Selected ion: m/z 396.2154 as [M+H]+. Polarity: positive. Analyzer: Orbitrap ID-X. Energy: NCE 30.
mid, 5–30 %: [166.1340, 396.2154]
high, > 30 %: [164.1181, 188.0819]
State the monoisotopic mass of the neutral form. 395.2070
Molecular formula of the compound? C20H25N7O2
Can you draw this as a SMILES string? Cc1cc(N2CCCC(NC(=O)c3cnc4c(cnn4C(C)C)c3)C2=O)n(C)n1
